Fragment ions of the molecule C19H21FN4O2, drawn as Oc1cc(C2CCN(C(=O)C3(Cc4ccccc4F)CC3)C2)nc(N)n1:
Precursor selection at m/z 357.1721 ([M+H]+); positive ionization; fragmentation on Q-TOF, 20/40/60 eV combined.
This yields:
major: 109.0459 [C7H6F+] 149.0774 [C10H10F+] 177.0723 [C11H10FO+] 357.1728 [C19H22FN4O2+]
moderate: 121.0459 [C8H6F+] 129.0708 134.0535 [C9H7F+] 147.0615 [C10H8F+]
minor: 128.0635 133.0460 [C9H6F+] 135.0610 [C9H8F+] 207.0888 [C9H11N4O2+]
CCS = 174.2
